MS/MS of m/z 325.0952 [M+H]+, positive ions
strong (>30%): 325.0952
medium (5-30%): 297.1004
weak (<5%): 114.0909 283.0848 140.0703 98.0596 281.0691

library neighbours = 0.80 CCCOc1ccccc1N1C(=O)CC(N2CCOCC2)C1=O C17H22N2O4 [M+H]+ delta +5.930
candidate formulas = C15H17ClN2O4 (+0.7 ppm), C16H12F4N2O (-2.0 ppm), C13H13FN4O5 (+2.9 ppm); 37 CHNOPSFCl formulas within 5 ppm
formula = C15H17ClN2O4
smiles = COc1ccc(N2C(=O)CC(N3CCOCC3)C2=O)cc1Cl
instrument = Orbitrap ID-X
collision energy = 20% (normalized)
